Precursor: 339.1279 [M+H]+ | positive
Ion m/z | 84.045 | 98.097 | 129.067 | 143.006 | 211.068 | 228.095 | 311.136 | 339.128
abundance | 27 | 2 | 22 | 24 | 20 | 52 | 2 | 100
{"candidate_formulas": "C18H24ClO2P (+1.1 ppm), C17H20ClFN2O2 (+2.6 ppm), C10H22N6O3S2 (+3.4 ppm), C22H20ClF (-9.3 ppm); 72 CHNOPSFCl formulas within 10 ppm", "formula": "C17H20ClFN2O2", "groups": "amide, lactam, benzene ring, aryl fluoride, aryl chloride", "smiles": "O=C1CCC(C(=O)NCC2(c3ccc(F)cc3Cl)CCCC2)N1", "instrument": "Bruker timsTOF Pro 2", "collision_energy": "20 eV", "ccs": "175.9"}
